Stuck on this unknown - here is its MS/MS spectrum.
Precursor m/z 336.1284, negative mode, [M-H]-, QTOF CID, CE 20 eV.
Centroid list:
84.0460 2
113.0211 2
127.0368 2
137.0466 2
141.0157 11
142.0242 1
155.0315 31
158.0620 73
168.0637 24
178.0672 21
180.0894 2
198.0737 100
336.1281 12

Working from [M-H]-: M = 336.1284 + 1.0073 = 337.1357 Da.
formula_candidates=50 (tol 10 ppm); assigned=C15H17F2N5O2; error=+1.9 ppm; rdbe=9
Going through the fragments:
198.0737 C10H10F2NO-, loss of C5H6N4O
178.0672 C10H9FNO-, loss of C5H7FN4O
168.0637 C9H8F2N-, loss of C6H8N4O2
155.0315 C8H5F2O-, loss of C7H11N5O
141.0157 C7H3F2O-, loss of C8H13N5O
Fragmentation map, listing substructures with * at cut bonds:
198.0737 *N1CCOC(c2ccc(F)c(F)c2)C1
141.0157 *OC(*)c1ccc(F)c(F)c1
Note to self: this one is Cn1ncnc1CNC(=O)N1CCOC(c2ccc(F)c(F)c2)C1, C15H17F2N5O2.
